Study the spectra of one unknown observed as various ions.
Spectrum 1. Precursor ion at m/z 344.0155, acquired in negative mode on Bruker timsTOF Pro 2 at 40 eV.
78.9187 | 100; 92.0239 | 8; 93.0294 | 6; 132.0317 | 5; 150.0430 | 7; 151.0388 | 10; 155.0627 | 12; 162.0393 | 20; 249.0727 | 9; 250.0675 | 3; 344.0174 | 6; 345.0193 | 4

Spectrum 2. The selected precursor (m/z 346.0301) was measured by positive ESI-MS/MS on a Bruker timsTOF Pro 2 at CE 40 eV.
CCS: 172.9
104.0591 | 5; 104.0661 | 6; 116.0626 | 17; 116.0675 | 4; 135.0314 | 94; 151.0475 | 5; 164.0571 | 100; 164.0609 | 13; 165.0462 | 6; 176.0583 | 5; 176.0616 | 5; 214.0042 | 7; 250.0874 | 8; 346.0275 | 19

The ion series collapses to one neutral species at 345.0228 from 344.0155 as [M-H]-, 345.0228 from 346.0301 as [M+H]+.
1. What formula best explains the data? C14H12BrN5O
2. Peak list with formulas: from the [M-H]- precursor, 150.0430 C5H4N5O-, 132.0317 C5H2N5-, 78.9187 Br-
3. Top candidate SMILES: c1n[nH]c2[nH]c(N3CCc4c(Br)cccc4C3)nc(=O)c12
